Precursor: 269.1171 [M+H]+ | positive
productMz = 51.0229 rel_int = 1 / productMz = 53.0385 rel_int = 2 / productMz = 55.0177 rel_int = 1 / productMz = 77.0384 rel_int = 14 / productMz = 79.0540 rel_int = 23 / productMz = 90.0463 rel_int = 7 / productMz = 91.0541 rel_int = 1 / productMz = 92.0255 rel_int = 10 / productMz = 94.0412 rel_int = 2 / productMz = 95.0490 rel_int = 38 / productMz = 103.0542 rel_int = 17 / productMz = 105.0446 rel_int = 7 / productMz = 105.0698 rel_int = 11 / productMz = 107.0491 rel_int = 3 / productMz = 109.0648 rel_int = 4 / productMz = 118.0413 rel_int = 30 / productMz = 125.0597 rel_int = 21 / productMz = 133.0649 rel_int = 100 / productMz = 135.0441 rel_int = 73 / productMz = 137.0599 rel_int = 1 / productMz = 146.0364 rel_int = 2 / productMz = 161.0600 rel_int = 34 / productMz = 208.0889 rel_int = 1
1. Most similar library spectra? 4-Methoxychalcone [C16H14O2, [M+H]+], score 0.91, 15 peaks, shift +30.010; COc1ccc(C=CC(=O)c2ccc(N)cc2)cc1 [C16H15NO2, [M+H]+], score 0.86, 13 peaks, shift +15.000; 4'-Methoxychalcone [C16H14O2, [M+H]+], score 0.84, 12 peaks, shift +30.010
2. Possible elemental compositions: C17H16O3 (-0.5 ppm), C9H18ClFN4O2 (-1.5 ppm), C12H17ClN4O (+2.7 ppm), C11H22Cl2N2O (-4.1 ppm); 15 CHNOPSFCl formulas within 5 ppm
3. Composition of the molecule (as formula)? C17H16O3
4. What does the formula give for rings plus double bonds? 10
5. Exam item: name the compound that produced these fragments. 4,4'-Dimethoxychalcone
6. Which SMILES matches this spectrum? COc1ccc(C=CC(=O)c2ccc(OC)cc2)cc1
7. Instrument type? Orbitrap ID-X
8. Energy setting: 60% (normalized)
